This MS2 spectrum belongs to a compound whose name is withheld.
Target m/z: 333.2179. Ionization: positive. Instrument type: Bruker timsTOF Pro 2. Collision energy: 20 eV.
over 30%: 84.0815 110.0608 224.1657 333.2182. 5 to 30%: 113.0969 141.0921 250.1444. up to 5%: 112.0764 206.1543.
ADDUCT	[M+H]+
FORMULA	C19H28N2O3
SMILES	CCC1OCCCC1C(=O)N1CCC(Oc2ccncc2C)CC1
